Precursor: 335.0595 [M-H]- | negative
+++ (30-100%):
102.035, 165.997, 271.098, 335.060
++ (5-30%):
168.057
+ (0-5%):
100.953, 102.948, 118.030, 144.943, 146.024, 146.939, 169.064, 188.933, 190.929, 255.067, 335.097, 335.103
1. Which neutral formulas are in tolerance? C19H13ClN2O2 (+0.7 ppm), C17H12N4O2S (-3.9 ppm), C15H6F2N8 (-4.7 ppm); 54 CHNOPSFCl formulas within 5 ppm
2. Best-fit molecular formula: C17H12N4O2S
3. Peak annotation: 168.057 C10H6N3-, 165.997 C7H4NO2S-, 102.035 C7H4N-
4. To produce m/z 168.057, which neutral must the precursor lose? C7H5NO2S
5. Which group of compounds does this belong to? Sulfanilides
6. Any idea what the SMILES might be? Cc1ccc(NS(=O)(=O)c2cccc(C#N)c2)c2[nH]cc(C#N)c12
7. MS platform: Orbitrap ID-X
8. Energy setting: NCE 20/30/60 merged
